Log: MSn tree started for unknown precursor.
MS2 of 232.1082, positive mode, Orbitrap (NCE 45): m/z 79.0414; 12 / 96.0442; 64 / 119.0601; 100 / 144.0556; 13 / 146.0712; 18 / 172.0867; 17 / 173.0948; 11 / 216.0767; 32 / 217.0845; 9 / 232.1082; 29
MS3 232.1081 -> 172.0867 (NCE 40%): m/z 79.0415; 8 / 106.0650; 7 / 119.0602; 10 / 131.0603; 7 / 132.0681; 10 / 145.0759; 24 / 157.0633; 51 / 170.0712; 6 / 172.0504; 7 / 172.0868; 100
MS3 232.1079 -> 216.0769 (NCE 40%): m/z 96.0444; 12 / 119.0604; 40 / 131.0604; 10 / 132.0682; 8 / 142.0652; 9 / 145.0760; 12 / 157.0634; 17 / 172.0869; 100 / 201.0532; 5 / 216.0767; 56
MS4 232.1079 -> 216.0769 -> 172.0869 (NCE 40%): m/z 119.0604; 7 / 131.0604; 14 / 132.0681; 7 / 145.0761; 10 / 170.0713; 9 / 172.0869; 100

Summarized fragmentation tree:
C12H14N3O2+ -(C2H4O2)-> C10H10N3+
C12H14N3O2+ -(CH4)-> C11H10N3O2+ -(CO2)-> C10H10N3+
Adduct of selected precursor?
[M+H]+
Deduce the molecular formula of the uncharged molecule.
C12H13N3O2
Structural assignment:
CC(C)c1cc(C(=O)O)nn1-c1ccncc1
